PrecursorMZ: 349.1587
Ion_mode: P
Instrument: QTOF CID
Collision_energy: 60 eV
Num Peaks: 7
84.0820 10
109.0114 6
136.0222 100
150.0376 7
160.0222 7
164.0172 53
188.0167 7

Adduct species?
[M+H]+
Anyone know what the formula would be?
C18H24N2O3S
What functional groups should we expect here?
amide, lactam, thioether, benzene ring, piperidine
Can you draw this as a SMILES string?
CCCOC1CCCN(C(=O)CC2Sc3ccccc3NC2=O)C1
